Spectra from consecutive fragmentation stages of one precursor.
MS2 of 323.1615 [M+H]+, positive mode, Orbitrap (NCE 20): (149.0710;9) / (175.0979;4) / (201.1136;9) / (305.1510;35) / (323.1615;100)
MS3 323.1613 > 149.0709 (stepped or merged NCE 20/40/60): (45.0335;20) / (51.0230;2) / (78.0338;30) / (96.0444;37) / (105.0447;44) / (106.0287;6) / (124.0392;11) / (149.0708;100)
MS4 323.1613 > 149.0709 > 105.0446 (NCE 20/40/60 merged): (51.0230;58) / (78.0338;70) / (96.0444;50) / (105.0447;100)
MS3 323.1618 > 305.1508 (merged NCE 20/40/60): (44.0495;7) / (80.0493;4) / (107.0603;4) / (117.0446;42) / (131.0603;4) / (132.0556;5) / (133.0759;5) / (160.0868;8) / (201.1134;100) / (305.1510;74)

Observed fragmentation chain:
C17H19N6O+ -(C9H10N4)-> C8H9N2O+ -(C2H4O)-> C6H5N2+
C17H19N6O+ -(H2O)-> C17H17N6+
Q: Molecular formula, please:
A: C17H18N6O
Q: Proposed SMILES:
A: c1ccn(-c2cc(NCCNC(=O)c3ccccn3)nc(C)n2)c1
